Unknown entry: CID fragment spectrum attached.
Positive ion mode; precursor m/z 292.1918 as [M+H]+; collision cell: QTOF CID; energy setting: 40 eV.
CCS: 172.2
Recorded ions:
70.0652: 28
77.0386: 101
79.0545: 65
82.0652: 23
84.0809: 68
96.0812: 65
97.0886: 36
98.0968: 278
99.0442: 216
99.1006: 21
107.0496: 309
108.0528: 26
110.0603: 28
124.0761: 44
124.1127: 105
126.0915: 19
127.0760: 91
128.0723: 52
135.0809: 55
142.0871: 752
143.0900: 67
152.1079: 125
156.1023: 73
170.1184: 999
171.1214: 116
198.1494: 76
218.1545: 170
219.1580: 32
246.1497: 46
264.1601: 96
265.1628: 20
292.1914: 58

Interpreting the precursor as [M+H]+ gives M = 292.1918 - 1.0073, i.e. 291.1845 Da.
A 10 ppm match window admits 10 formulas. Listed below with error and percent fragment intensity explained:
C17H25NO3 +3.7 ppm, 92%
C11H26N5O2P +7.3 ppm, 81%
C10H22FN7O2 +9.0 ppm, 80%
Of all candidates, C17H25NO3 explains the product ions best (+3.7 ppm, RDBE 6).
Given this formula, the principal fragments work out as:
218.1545 C14H20NO+, loss of C3H6O2
170.1184 C9H16NO2+, loss of C8H10O
152.1079 C9H14NO+, loss of C8H12O2
142.0871 C7H12NO2+, loss of C10H14O
107.0496 C7H7O+, loss of C10H19NO2
99.0442 C5H7O2+, loss of C12H19NO
98.0968 C6H12N+, loss of C11H14O3
Top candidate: ethyl 1-(3-phenoxypropyl)piperidine-3-carboxylate, C17H25NO3, SMILES CCOC(=O)C1CCCN(CCCOc2ccccc2)C1
